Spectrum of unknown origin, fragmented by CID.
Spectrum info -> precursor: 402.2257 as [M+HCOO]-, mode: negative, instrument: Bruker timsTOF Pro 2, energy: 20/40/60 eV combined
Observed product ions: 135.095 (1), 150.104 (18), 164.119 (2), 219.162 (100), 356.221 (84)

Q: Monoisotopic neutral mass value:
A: 357.2277
Q: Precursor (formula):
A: C19H28N7O3-
Q: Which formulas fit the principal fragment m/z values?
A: 356.221 C18H26N7O-; 219.162 C12H19N4-; 150.104 C8H12N3-
Q: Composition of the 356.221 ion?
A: C18H26N7O-
Q: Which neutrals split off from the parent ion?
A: CH2O2 (formic acid from the adduct) to 356.221
Q: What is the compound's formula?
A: C18H27N7O
Q: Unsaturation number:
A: 9
Q: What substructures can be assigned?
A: aniline nitrogen, urea, piperazine, imidazole, pyrimidine
Q: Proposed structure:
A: C1CN(C(=O)NCCn2ccnc2)CCN1c1cc(C)nc(C(C)C)n1
